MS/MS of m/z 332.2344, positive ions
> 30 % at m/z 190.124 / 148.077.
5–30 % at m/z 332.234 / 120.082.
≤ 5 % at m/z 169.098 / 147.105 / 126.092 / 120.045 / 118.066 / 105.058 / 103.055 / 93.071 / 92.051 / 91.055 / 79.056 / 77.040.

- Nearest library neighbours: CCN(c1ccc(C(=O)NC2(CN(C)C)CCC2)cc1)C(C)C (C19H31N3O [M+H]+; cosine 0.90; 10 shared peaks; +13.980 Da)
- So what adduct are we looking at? [M+H]+
- Which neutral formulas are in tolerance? C12H29N9S (+1.4 ppm), C19H29N3O2 (+3.5 ppm), C16H30F5N (-8.2 ppm); 13 CHNOPSFCl formulas within 10 ppm
- So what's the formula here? C19H29N3O2
- Assigned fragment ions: 190.124 C12H16NO+, 148.077 C9H10NO+, 126.092 C7H12NO+, 120.082 C8H10N+, 92.051 C6H6N+
- Are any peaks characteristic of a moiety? 77.040 = phenyl
- Identify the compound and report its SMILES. c1cc(N(CC)C(C)C)ccc1C(=O)NC(C)CN1CCCC1=O
- Which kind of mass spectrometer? Bruker timsTOF Pro 2
- Collision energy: stepped 20/40/60 eV
